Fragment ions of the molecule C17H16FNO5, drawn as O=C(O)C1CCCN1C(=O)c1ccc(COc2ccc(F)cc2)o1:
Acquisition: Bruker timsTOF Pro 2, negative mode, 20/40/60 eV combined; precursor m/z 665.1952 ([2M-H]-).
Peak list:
108.022 (6), 176.074 (3), 177.076 (3), 332.094 (100)
